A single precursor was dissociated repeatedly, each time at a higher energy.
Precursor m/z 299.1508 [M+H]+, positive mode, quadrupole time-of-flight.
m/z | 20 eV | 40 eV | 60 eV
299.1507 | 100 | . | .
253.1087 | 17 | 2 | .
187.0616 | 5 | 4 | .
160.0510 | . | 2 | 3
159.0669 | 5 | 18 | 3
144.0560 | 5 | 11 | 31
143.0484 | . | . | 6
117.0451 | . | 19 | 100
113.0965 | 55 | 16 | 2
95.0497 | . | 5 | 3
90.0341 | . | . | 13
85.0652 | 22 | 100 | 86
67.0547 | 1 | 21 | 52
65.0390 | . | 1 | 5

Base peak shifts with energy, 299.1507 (C16H19N4O2+) first, then 117.0451 (C7H5N2+) at the top of the ramp.
{"formula": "C16H18N4O2", "smiles": "n1oc(C2(OCC)CCCC2)nc1-c1nccc2[nH]ccc12"}
